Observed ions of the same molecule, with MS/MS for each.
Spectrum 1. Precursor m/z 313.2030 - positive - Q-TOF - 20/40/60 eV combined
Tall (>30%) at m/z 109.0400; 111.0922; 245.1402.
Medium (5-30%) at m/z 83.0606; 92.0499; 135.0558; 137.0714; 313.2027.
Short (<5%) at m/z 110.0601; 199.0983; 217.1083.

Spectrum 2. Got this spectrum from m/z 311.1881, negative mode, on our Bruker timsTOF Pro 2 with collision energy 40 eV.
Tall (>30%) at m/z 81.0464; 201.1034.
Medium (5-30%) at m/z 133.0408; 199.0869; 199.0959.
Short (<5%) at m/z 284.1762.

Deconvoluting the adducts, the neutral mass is 312.1957 from 313.2030 as [M+H]+; 312.1954 from 311.1881 as [M-H]-.
Q: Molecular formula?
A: C18H24N4O
Q: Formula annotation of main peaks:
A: from the [M-H]- precursor, 284.1762 C17H22N3O-; 201.1034 C12H13N2O-; 199.0869 C12H11N2O-; 133.0408 C7H5N2O-; 81.0464 C4H5N2-
Q: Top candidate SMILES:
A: CCn1nc(C)cc1C(=O)Nc1cccc(NC2CCCC2)c1
Q: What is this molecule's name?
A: N-[3-(cyclopentylamino)phenyl]-1-ethyl-3-methyl-1H-pyrazole-5-carboxamide
